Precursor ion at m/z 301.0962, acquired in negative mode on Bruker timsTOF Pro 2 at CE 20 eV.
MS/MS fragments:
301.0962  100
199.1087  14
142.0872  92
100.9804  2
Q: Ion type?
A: [M-H]-
Q: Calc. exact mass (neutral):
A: 302.1033
Q: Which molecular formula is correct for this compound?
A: C13H19ClN2O4
Q: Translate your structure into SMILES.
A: CC1COCC(CO)(CNC(=O)c2coc(Cl)c2)N1C
